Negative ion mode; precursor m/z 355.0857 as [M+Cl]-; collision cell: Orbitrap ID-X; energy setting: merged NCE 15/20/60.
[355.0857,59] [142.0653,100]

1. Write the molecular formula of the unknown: C19H16N2O3
2. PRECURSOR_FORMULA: C19H16ClN2O3-
3. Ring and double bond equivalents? 13
4. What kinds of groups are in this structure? urea; benzene ring
5. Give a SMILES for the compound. O=C(Nc1ccc2c(c1)OCCO2)Nc1cccc2ccccc12
6. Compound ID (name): N-(2,3-dihydro-1,4-benzodioxin-6-yl)-N'-(1-naphthyl)urea
